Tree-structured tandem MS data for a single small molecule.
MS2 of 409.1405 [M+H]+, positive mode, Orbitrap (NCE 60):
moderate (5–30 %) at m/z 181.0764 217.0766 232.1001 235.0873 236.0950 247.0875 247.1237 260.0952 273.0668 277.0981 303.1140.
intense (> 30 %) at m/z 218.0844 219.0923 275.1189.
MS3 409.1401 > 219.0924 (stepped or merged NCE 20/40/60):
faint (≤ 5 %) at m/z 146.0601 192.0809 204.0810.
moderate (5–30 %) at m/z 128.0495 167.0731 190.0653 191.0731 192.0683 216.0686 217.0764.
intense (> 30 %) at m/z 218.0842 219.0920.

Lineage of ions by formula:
C22H21N2O6+ -(C7H10O6)-> C15H11N2+
From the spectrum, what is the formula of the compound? C22H20N2O6. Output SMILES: CCC1(O)C(=O)OCc2c1cc1n(c2=O)C(OCCO)c2cc3ccccc3nc2-1.
